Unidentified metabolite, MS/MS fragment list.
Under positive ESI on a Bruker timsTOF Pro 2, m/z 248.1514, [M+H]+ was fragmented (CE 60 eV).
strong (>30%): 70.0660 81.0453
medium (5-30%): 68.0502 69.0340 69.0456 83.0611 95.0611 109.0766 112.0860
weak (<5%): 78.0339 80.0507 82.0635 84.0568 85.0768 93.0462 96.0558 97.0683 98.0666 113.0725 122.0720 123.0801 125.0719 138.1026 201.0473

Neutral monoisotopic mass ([M+H]+): 248.1514 - 1.0073 = 247.1441 Da
Neutral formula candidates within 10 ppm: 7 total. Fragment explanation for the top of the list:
C9H18FN5O2 -1.3 ppm, 98%
C12H17N5O +3.3 ppm, 99%
C10H22N3O2P -3.4 ppm, 98%
C11H22ClN3O -4.1 ppm, 45%
Parsimony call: C12H17N5O (+3.3 ppm, RDBE 7) beats C9H18FN5O2, which covers the fragments equally but needs more heteroatom kinds.
MS2 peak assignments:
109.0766 C6H9N2+, loss of C6H9N3O
83.0611 C4H7N2+, loss of C8H11N3O
81.0453 C4H5N2+, loss of C8H13N3O
70.0660 C4H8N+, loss of C8H10N4O
69.0456 C3H5N2+, loss of C9H13N3O
Putative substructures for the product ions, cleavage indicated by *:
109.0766 *C(C)Cn1cccn1
83.0611 *Cn1cccn1
81.0453 *Cn1cccn1
70.0660 *CNC(C)C*
Annotation: C1CC1c1nc(CNC(C)Cn2cccn2)no1, C12H17N5O
